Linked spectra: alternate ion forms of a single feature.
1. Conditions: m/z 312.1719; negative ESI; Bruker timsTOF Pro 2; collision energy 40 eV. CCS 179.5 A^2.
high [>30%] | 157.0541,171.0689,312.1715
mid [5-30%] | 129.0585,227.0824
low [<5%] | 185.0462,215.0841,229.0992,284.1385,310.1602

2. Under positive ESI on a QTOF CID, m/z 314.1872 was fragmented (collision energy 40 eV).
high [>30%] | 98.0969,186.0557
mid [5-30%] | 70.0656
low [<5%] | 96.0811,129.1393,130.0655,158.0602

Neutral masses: 313.1792 from 312.1719 as [M-H]-; 313.1799 from 314.1872 as [M+H]+.
1. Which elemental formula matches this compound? C18H23N3O2
2. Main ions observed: from the [M-H]- precursor, 227.0824 C13H11N2O2-, 215.0841 C12H11N2O2-, 171.0689 C11H9NO-, 157.0541 C10H7NO-, 129.0585 C9H7N-
3. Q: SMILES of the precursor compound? Cc1cccc2c(O)c(C(=O)N(C)CC3CCCN3C)cnc12
